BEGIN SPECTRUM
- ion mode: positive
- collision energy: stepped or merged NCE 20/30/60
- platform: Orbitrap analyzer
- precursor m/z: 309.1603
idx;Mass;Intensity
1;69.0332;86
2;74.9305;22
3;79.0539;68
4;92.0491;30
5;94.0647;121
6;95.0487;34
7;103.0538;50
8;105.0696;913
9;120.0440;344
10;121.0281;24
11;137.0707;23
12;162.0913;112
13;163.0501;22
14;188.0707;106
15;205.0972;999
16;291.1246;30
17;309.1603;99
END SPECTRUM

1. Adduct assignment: [M+H]+
2. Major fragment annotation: 205.0972 C11H13N2O2+; 162.0913 C10H12NO+; 120.0440 C7H6NO+; 105.0696 C8H9+; 94.0647 C6H8N+
3. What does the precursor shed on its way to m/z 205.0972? C8H8
4. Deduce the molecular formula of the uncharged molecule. C19H20N2O2
5. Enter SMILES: CC(NC(=O)c1ccc(NC(=O)C2CC2)cc1)c1ccccc1
